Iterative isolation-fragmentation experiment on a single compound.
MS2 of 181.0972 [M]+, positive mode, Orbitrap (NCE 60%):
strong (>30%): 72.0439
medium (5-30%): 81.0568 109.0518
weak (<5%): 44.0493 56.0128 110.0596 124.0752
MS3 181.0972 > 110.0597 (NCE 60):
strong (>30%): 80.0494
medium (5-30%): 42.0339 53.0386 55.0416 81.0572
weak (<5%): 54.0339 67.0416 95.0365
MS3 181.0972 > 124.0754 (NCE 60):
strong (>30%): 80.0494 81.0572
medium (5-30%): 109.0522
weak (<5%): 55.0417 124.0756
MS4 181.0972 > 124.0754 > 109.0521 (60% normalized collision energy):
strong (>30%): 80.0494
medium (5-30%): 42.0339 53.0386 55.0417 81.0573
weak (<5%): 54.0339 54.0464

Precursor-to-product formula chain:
C9H13N2O2+ -(C3H5NO)-> C6H8NO+
C9H13N2O2+ -(C2H3NO)-> C7H10NO+ -(CH3)-> C6H7NO+
Formula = C9H13N2O2+
Class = Methylpyridines
Smiles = CN(C)C(=O)Oc1ccc[n+](C)c1
Name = pyridostigmine
